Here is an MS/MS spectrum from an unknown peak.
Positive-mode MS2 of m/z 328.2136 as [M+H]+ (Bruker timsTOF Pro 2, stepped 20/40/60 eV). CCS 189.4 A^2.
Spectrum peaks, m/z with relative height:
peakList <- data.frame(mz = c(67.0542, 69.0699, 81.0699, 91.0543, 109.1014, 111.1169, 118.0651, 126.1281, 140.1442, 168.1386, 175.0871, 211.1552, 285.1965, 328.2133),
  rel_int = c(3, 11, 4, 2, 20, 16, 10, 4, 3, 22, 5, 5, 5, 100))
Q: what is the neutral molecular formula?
C18H25N5O
Give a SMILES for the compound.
Cc1ccccc1-c1nnn(CC(=O)NC2CCCC(C)C2C)n1
What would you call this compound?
N-(2,3-dimethylcyclohexyl)-2-[5-(2-methylphenyl)-2H-1,2,3,4-tetrazol-2-yl]acetamide
